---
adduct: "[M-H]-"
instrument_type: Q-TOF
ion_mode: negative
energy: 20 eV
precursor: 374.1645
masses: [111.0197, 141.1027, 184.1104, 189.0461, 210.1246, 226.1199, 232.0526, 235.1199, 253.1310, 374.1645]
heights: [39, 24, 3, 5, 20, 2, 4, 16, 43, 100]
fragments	235.1199 C11H15N4O2-, 210.1246 C10H16N3O2-, 141.1027 C7H13N2O-
formula	C18H22FN5O3
groups	amide, urea, benzene ring, piperidine, aryl fluoride
smiles	CC(NC(=O)N1CCCC(CC(N)=O)C1)c1nc(-c2cccc(F)c2)no1
